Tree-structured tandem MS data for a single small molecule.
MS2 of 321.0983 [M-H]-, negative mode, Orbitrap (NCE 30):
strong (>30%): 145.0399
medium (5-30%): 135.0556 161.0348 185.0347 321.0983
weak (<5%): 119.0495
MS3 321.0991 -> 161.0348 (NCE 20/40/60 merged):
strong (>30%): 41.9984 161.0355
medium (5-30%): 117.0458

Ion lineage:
C17H13N4O3- -(C9H8N2O)-> C8H5N2O2-
Which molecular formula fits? C17H14N4O3. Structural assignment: O=C(Cn1cnc2ccccc2c1=O)NNC(=O)c1ccccc1.
